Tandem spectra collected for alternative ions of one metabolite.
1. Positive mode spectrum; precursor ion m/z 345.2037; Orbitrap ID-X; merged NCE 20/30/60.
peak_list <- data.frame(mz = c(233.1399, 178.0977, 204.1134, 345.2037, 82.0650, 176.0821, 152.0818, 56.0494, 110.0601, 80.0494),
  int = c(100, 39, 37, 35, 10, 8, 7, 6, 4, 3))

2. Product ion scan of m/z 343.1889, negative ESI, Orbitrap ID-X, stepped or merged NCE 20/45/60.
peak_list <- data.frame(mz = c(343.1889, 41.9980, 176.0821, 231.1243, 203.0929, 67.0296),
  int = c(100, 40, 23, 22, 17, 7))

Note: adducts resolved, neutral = 344.1964 from 345.2037 as [M+H]+, 344.1962 from 343.1889 as [M-H]-.
Composition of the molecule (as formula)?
C17H24N6O2
Main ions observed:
from the [M-H]- precursor, 231.1243 C12H15N4O-; 203.0929 C10H11N4O-; 176.0821 C9H10N3O-; 67.0296 C3H3N2-; 41.9980 CNO-
Any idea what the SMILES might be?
o1nc(C(C)C)nc1CN1CCN(c2nc(C3CC3)cc(=O)[nH]2)CC1
